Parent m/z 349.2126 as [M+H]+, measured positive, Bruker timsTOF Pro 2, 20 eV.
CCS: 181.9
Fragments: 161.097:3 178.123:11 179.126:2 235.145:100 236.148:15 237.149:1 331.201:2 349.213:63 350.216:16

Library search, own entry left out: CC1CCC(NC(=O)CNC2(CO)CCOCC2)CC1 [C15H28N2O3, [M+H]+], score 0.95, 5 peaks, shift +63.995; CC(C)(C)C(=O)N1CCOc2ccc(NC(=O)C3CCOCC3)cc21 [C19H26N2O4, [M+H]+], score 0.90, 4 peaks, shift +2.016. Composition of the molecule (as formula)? C19H28N2O4. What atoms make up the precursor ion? C19H29N2O4+. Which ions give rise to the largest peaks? 235.145 C13H19N2O2+, 178.123 C11H16NO+, 161.097 C11H13O+. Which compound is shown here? 2-{[4-(hydroxymethyl)oxan-4-yl]amino}-1-[2-(3-methoxyphenyl)pyrrolidin-1-yl]ethan-1-one. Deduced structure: COc1cccc(C2CCCN2C(=O)CNC2(CO)CCOCC2)c1.
